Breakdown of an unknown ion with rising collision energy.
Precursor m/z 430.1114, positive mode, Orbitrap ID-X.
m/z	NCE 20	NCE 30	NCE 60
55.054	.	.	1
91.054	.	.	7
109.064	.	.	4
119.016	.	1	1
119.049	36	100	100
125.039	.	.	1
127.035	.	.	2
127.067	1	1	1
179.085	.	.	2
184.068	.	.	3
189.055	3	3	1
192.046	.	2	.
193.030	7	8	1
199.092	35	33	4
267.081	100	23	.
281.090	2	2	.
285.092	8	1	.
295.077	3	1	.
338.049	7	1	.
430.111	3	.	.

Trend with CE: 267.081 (C17H12FO2+) dominant early, 119.049 (C8H7O+) dominant late.
ADDUCT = [M+H]+
FORMULA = C22H20FNO5S
SMILES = Cc1ccc(C(O)=C2C(=O)C(=O)N(C3CCS(=O)(=O)C3)C2c2ccccc2F)cc1
